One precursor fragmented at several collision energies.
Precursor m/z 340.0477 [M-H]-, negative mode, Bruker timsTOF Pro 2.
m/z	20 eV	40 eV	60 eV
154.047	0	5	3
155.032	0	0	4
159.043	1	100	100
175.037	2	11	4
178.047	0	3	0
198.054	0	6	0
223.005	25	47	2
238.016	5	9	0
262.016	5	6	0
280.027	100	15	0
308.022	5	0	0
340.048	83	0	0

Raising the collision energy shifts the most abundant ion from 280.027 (C10H9F3NO3S-) to 159.043 (C8H6F3-).
1. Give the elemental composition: C12H14F3NO5S
2. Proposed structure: COC(=O)C(O)CNS(=O)(=O)c1ccc(C(F)(F)F)cc1C
3. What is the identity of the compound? methyl 2-hydroxy-3-[2-methyl-4-(trifluoromethyl)benzenesulfonamido]propanoate
